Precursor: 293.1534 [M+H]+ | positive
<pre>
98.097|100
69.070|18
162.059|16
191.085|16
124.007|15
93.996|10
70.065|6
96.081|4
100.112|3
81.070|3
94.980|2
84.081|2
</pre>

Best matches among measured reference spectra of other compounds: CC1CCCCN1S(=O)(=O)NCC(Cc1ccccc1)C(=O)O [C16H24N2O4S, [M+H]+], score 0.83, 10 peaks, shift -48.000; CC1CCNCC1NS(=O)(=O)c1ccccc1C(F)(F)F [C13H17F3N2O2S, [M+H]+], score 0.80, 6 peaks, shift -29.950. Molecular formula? C12H24N2O4S. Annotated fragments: 162.059 C6H12NO2S+; 98.097 C6H12N+; 69.070 C5H9+. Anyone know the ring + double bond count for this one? 2. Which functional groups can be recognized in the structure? ester; methoxy; sulfonamide; piperidine. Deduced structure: COC(=O)CN(C(C)C)S(=O)(=O)N1CCCC(C)C1. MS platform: Bruker timsTOF Pro 2. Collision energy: 40 eV. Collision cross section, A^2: 159.7.
